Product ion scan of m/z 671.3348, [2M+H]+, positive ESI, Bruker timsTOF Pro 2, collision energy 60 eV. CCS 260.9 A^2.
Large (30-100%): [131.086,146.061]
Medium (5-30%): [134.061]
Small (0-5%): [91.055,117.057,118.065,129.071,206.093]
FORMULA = C20H21N3O2
FRAGMENTS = 146.061 C9H8NO+, 134.061 C8H8NO+, 131.086 C10H11+
DIAGNOSTIC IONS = 91.055 = benzyl/tropylium
SMILES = O=C1Cc2cc(CNC(=O)NC3CCCc4ccccc43)ccc2N1
